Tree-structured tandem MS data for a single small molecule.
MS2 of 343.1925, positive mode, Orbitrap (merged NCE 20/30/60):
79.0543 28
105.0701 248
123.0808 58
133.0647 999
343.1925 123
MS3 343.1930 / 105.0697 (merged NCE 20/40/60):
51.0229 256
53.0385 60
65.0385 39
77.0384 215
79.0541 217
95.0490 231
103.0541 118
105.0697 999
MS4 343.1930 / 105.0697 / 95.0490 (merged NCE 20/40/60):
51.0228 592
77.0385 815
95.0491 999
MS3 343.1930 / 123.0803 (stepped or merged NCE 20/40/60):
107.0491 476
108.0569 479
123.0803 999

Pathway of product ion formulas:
C19H24FN4O+, minus C11H15FN4O gives C8H9+
Question: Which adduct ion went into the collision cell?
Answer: [M+H]+
Question: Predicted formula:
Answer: C19H23FN4O
Question: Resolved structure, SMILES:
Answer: Cc1ccc(C(=O)NCC2CCN(c3ncc(F)cn3)CC2)c(C)c1
